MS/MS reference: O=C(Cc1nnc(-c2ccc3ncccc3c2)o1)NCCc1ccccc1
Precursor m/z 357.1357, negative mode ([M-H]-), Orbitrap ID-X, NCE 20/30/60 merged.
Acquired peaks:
41.998  222, 83.025  63, 128.050  57, 140.050  353, 144.082  77, 168.057  206, 171.056  49, 183.056  195, 187.088  249, 188.071  32, 196.051  20, 210.067  443, 226.062  25, 253.073  101, 275.119  109, 357.135  999
